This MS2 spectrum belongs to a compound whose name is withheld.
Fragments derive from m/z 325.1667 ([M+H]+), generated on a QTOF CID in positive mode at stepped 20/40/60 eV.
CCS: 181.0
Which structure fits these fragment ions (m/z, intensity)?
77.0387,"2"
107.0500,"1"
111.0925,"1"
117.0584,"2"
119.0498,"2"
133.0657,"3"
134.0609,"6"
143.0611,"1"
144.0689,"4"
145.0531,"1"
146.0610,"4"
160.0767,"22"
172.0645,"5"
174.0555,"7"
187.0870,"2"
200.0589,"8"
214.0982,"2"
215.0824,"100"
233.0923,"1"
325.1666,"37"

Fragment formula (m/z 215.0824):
C12H11N2O2+
The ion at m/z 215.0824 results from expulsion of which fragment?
C6H10N2
Which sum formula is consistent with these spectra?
C18H20N4O2
Which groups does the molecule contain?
amide, methoxy, nitrile, benzene ring, imidazole
Any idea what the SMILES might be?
n1c(-c2cccc(OC)c2)[nH]c(C)c1C(=O)NC1CCC(C#N)C1
Name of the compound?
N-(3-cyanocyclopentyl)-2-(3-methoxyphenyl)-5-methyl-1H-imidazole-4-carboxamide
